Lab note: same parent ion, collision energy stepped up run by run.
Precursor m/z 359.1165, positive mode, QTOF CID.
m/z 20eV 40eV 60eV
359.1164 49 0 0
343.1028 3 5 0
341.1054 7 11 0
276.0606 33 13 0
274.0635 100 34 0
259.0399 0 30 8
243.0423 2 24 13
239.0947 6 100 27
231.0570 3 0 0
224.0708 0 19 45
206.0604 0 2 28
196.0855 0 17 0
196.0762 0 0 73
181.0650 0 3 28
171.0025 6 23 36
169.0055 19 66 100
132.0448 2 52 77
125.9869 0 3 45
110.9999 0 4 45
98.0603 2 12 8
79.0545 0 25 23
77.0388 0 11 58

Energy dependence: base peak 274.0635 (C15H13ClNO2+) at low CE -> 169.0055 (C8H6ClO2+) at high CE.
So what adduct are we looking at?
[M+H]+
Fragment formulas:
341.1054 C19H18ClN2O2+; 274.0635 C15H13ClNO2+; 224.0708 C14H10NO2+; 206.0604 C14H8NO+; 196.0762 C13H10NO+; 169.0055 C8H6ClO2+; 132.0448 C8H6NO+; 125.9869 C6H3ClO+
Predicted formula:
C19H19ClN2O3
Putative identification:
5-chloro-2-methoxy-N-{3-[(2-oxopyrrolidin-1-yl)methyl]phenyl}benzamide
Structure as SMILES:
COc1ccc(Cl)cc1C(=O)Nc1cccc(CN2CCCC2=O)c1
